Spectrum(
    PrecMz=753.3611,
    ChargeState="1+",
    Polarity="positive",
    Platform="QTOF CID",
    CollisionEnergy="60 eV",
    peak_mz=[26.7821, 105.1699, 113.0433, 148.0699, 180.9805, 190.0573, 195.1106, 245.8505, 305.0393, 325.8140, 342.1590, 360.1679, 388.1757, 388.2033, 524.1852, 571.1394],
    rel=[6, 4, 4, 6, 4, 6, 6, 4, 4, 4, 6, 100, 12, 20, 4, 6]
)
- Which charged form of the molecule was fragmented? [2M+Na]+
- Formula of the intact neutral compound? C20H23N5O2
- Structural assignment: O=C(c1ccc(-n2ccnn2)cc1)N1CC2CN(C(=O)C3CCC3)CC2C1
